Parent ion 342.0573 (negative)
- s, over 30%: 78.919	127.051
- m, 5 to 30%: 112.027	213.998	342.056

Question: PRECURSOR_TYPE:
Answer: [M-H]-
Question: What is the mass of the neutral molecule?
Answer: 343.0644
Question: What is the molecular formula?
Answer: C12H18BrN5O2
Question: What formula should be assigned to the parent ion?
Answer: C12H17BrN5O2-
Question: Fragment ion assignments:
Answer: 213.998 C7H9BrN3-, 127.051 C5H7N2O2-, 78.919 Br-
Question: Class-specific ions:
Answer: 78.919 = bromide
Question: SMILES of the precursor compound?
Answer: CNC(=O)C(C)NC(=O)c1nc(NC(C)C)ncc1Br
Question: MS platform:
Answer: Bruker timsTOF Pro 2
Question: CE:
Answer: 20/40/60 eV combined
Question: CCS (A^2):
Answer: 176.1
